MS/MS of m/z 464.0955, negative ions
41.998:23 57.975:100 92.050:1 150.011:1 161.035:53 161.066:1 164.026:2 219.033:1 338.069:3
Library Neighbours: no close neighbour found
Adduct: [M-H]-
Neutral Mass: 465.1026
Candidate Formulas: C23H20ClN5O2S (+0.3 ppm), C23H19F4NO3S (+1.3 ppm), C13H26ClFN5O6PS (+3.0 ppm), C20H26ClF2NO3S2 (+3.7 ppm), C14H19F4N3O10 (+4.6 ppm); 166 CHNOPSFCl formulas within 5 ppm
Formula: C23H20ClN5O2S
Name: N-(3-{[2-(5-CHLORO-1H-INDOL-3-YL)ETHYL]CARBAMOYL}PHENYL)-5-CYCLOPROPYL-1,3,4-THIADIAZOLE-2-CARBOXAMIDE
Smiles: O=C(NCCc1c[nH]c2ccc(Cl)cc12)c1cccc(NC(=O)c2nnc(C3CC3)s2)c1
Instrument: Orbitrap ID-X
Collision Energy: NCE 60%
